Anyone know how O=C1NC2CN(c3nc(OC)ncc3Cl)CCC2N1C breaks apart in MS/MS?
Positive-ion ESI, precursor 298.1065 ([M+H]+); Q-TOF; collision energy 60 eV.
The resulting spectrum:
68.050 8 C4H6N+
73.980 9
80.050 22 C5H6N+
81.057 13 C5H7N+
82.065 11 C5H8N+
83.060 7 C4H7N2+
87.995 10
96.081 8 C6H10N+
108.044 10 C6H6NO+
111.056 20 C5H7N2O+
115.006 12 C4H4ClN2+
129.021 10
143.001 100 C5H4ClN2O+
160.027 13 C5H7ClN3O+
172.028 29 C6H7ClN3O+
174.066 7 C9H8N3O+
184.028 7 C7H7ClN3O+
196.028 8 C8H7ClN3O+
